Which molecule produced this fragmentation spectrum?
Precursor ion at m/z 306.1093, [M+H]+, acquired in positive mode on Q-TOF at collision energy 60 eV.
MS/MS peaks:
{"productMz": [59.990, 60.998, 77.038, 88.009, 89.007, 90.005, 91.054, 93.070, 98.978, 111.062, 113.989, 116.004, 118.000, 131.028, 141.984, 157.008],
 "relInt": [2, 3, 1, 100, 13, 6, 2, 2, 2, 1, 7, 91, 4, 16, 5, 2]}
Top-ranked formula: C12H17F2N3O2S. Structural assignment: COc1cnc(NC(=O)NCCC2CCC(F)(F)C2)s1.
